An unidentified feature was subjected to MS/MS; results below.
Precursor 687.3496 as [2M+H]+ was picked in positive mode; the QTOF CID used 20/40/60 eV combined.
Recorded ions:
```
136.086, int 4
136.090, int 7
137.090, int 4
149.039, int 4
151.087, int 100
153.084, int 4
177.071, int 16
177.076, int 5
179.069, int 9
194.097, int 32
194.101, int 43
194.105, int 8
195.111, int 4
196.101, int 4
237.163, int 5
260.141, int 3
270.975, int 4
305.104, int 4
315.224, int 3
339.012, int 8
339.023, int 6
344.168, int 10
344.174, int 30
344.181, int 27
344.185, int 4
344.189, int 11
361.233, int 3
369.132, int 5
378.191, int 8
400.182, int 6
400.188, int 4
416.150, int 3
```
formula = C19H25N3OS
smiles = CC1SCCN(Cc2ccc(C(=O)N(C)C)[nH]2)C1c1ccccc1
